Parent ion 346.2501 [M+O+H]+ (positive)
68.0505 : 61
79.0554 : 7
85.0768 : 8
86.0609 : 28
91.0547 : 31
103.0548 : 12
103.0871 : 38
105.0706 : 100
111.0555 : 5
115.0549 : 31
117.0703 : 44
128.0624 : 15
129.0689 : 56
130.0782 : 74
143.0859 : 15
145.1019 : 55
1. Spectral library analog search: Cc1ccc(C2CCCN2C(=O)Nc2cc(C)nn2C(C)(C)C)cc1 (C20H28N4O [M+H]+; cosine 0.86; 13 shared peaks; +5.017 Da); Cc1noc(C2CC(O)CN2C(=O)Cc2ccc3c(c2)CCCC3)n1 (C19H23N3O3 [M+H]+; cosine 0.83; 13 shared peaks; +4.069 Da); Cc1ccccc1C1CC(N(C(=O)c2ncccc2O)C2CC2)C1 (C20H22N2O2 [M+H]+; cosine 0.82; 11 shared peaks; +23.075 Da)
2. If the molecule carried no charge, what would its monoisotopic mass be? 329.2467
3. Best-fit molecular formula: C20H31N3O
4. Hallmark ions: 91.0547 = benzyl/tropylium
5. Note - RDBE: 7
6. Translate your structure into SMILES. c1cccc(C2CC(NC(=O)NC3CCN(C(C)(C)C)C3)C2)c1C
7. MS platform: Bruker timsTOF Pro 2
8. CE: 60 eV
9. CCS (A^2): 195.6
